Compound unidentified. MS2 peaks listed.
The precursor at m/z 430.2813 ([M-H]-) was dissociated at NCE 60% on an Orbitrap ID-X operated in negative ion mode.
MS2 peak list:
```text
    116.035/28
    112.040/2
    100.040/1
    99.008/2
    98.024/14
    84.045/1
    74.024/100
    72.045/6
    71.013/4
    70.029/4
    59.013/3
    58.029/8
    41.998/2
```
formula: C22H41NO7
class: Sphingolipids / Ceramides
name: Sphingofungin D
smiles: CCCCCCC(O)CCCCCCC=CC(O)C(O)C(O)C(NC(C)=O)C(=O)O
